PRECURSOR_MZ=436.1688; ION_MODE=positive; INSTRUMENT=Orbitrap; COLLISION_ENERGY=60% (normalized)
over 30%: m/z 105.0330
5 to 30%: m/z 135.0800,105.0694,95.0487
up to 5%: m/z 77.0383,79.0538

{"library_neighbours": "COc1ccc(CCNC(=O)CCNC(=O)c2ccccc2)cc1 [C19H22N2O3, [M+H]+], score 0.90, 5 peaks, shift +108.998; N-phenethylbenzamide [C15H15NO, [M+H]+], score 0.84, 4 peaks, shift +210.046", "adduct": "[M+H]+", "neutral_mass": "435.1617", "formula": "C24H25N3O3S", "groups": "amide; methoxy; benzene ring; thiazole", "smiles": "C1CCC(C(=O)NCCc2ccccc2OC)c2nc(NC(=O)c3ccccc3)sc21"}
